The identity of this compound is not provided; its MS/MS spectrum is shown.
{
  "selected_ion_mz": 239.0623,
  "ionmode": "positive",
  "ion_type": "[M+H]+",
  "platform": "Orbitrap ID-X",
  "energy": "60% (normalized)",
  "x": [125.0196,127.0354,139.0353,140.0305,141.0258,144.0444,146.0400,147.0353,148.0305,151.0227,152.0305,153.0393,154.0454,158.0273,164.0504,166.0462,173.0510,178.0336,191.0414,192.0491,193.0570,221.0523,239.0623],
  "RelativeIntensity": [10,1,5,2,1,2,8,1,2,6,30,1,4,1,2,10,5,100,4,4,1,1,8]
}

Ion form [M+H]+; neutral M computed as 239.0623 - 1.0073 = 238.0550.
Entry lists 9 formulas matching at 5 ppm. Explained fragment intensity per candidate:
C11H8F2N2O2 -1.5 ppm, 97%
C6H9ClF2N6 +2.1 ppm, 9%
C8H15ClN2O2S +3.1 ppm, 6%
C14H7FN2O +3.3 ppm, 11%
C6H14N4O2S2 -3.3 ppm, 59%
Unlike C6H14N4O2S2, C11H8F2N2O2 can explain m/z 173.0510, namely as C10H6FN2+.
Since C11H8F2N2O2 explains more fragment intensity than any rival, it was chosen (-1.5 ppm, RDBE 8).
Formulas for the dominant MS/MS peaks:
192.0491 C10H6F2N2+, loss of CH3O2
191.0414 C10H5F2N2+, loss of CH4O2
178.0336 C9H4F2N2+, loss of C2H5O2
173.0510 C10H6FN2+, loss of CH3FO2
Substructures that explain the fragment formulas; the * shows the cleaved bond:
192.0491 *c1cc(C)n(-c2ccc(F)cc2F)n1
191.0414 *c1cc(C)n(-c2ccc(F)cc2F)n1
178.0336 *c1cc(*)n(-c2ccc(F)cc2F)n1
Record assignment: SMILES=Cc1cc(C(=O)O)nn1-c1ccc(F)cc1F; formula=C11H8F2N2O2
